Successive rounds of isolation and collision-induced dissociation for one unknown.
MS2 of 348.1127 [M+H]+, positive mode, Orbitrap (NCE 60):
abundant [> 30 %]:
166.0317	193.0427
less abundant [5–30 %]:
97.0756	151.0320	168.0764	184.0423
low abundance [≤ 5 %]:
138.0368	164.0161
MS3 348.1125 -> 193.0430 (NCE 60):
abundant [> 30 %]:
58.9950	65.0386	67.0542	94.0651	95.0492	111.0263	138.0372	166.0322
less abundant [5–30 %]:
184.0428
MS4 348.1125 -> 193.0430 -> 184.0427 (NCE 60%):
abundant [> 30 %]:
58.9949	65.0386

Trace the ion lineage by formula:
C15H18N5O3S+ -(C6H9N3O2)-> C9H9N2OS+
{"formula": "C15H17N5O3S", "smiles": "O=C1NC(=O)N2CCN(Cc3nc4sc(C)c(C)c4c(=O)[nH]3)CC12"}
